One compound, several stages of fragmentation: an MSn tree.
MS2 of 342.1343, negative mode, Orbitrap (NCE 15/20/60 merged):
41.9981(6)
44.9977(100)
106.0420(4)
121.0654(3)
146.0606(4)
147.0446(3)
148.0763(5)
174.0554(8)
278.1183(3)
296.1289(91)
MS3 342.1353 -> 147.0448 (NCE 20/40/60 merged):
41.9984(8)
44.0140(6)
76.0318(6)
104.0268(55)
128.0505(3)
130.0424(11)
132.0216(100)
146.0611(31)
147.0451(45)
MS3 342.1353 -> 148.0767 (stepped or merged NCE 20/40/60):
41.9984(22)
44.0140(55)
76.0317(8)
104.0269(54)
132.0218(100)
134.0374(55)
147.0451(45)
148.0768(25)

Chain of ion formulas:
C19H20NO5- -(C10H13NO3)-> C9H7O2-
C19H20NO5- -(C10H10O4)-> C9H10NO-
- Precursor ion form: [M+HCOO]-
- Best-fit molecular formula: C18H19NO3
- Annotation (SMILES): COc1cccc(CC(=O)NC2c3ccccc3CC2O)c1
